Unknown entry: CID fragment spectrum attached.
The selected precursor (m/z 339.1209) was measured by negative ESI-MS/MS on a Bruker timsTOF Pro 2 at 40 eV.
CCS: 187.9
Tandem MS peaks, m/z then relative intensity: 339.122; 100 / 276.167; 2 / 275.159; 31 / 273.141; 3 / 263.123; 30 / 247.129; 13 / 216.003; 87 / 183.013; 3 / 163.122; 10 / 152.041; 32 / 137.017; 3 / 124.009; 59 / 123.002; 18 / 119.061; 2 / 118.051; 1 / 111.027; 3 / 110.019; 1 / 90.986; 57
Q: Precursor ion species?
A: [M-H]-
Q: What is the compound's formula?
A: C16H24N2O2S2
Q: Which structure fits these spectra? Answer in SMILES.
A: O=S1(=O)CCC(c2csc(NCC3CC4CCC3CC4)n2)C1
Q: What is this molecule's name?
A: 3-{2-[({bicyclo[2.2.2]octan-2-yl}methyl)amino]-1,3-thiazol-4-yl}-1lambda6-thiolane-1,1-dione
